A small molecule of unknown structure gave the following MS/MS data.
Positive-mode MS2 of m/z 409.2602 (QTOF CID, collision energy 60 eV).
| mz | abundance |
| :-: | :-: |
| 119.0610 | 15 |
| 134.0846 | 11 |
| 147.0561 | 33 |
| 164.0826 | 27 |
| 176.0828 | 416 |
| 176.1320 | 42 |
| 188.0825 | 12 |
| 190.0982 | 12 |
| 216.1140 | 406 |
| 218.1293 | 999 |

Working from [M+H]+: M = 409.2602 - 1.0073 = 408.2529 Da.
45 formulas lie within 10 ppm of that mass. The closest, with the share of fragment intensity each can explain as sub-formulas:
C17H32N10S -0.7 ppm, 100%
C24H32N4O2 +1.0 ppm, 100%
C21H33FN4O3 -1.8 ppm, 100%
C19H33ClN8 +3.1 ppm, 100%
Spectrum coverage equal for C24H32N4O2 and C17H32N10S. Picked C24H32N4O2, +1.0 ppm, RDBE 11.
With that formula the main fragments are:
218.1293 C12H16N3O+, loss of C12H17NO
216.1140 C12H14N3O+, loss of C12H19NO
176.1320 C11H16N2+, loss of C13H17N2O2
176.0828 C9H10N3O+, loss of C15H23NO
147.0561 C8H7N2O+, loss of C16H26N2O
Substructure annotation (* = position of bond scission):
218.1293 *C(=O)NCc1cc(C)nc(N2CCCC2)c1
216.1140 *C(=O)NCc1cc(C)nc(N2CCCC2)c1
176.1320 *Cc1cc(C)nc(N2CCCC2)c1
147.0561 *C(=O)NCc1cc(*)nc(C)c1
Record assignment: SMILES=Cc1cc(CNC(=O)N2CCOC(CCc3ccccc3)C2)cc(N2CCCC2)n1; formula=C24H32N4O2
